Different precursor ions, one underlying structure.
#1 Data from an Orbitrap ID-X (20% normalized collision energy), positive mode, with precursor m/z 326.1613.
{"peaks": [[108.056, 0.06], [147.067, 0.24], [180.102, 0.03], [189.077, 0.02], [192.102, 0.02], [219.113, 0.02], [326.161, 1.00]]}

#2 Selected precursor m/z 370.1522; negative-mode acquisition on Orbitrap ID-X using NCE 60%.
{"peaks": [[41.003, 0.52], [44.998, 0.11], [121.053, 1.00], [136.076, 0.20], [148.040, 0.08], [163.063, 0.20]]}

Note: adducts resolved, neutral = 325.1540 from 326.1613 as [M+H]+; 325.1540 from 370.1522 as [M+HCOO]-.
1. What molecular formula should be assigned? C17H19N5O2
2. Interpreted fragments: from the [M+HCOO]- precursor, 41.003 C2HO-
3. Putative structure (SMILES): COc1ccc(NC(=O)CCNc2cnc3cnccn23)c(C)c1
4. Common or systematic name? 3-({IMIDAZO[1,2-A]PYRAZIN-3-YL}AMINO)-N-(4-METHOXY-2-METHYLPHENYL)PROPANAMIDE
